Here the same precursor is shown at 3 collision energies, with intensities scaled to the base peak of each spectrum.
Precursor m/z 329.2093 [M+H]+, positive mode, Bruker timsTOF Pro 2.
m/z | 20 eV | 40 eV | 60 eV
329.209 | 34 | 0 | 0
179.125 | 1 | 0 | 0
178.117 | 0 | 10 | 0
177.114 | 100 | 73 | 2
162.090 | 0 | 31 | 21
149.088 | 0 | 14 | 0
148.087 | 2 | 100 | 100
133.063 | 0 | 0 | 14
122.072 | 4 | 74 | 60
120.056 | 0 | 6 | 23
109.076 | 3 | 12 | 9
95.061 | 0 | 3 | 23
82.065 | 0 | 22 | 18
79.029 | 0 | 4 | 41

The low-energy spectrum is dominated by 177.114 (C9H13N4+), the high-energy spectrum by 148.087 (C8H10N3+).
{"fragments": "177.114 C9H13N4+; 148.087 C8H10N3+; 122.072 C6H8N3+; 120.056 C6H6N3+; 109.076 C6H9N2+; 95.061 C5H7N2+; 82.065 C5H8N+; 79.029 C4H3N2+", "formula": "C17H24N6O", "smiles": "Cn1nccc1C1OCCC1CN1CCN(c2cnccn2)CC1", "name": "2-(4-{[(2R,3S)-2-(1-methyl-1H-pyrazol-5-yl)oxolan-3-yl]methyl}piperazin-1-yl)pyrazine"}
